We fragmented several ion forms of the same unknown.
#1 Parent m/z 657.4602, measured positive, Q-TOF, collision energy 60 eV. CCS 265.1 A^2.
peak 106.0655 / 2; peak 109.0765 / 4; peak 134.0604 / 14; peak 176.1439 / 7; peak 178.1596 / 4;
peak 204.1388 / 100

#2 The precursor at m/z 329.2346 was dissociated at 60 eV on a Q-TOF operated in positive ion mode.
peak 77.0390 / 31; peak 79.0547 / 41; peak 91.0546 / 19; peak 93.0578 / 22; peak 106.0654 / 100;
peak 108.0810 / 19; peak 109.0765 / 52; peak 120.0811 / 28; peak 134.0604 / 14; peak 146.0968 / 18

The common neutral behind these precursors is 328.2265 from 657.4602 as [2M+H]+; 328.2273 from 329.2346 as [M+H]+.
Neutral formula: C19H28N4O
Which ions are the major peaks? from the [M+H]+ precursor, 120.0811 C8H10N+, 109.0765 C6H9N2+, 106.0654 C7H8N+, 93.0578 C6H7N+, 77.0390 C6H5+
Structure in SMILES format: Cc1c(NCC(C)(C)C)cccc1C(=O)NCCc1cnn(C)c1
